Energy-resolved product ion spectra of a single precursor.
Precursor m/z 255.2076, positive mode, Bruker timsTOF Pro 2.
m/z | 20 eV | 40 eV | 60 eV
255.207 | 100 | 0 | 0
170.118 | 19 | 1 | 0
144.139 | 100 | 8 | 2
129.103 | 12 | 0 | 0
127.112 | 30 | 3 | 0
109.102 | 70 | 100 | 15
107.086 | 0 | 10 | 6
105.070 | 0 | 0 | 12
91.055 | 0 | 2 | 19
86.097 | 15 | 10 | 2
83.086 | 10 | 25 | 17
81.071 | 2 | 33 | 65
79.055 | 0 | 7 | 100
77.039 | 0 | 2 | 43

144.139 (C8H18NO+) is most intense at low collision energy but is overtaken by 79.055 (C6H7+) at high collision energy.
Q: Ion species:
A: [M+H]+
Q: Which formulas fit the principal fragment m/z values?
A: 170.118 C9H16NO2+; 144.139 C8H18NO+; 129.103 C6H13N2O+; 127.112 C8H15O+; 109.102 C8H13+; 107.086 C8H11+; 91.055 C7H7+; 86.097 C5H12N+
Q: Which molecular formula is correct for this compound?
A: C14H26N2O2
Q: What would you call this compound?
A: 3-[(2-methylcyclopropyl)methyl]-1-{[(2R,3R)-2-(propan-2-yl)oxolan-3-yl]methyl}urea
Q: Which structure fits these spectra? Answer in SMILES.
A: CC(C)C1OCCC1CNC(=O)NCC1CC1C
